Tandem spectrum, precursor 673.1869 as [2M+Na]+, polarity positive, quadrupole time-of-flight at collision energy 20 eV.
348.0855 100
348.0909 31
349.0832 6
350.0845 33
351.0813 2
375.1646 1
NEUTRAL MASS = 325.0993
FORMULA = C15H17ClFN3O2
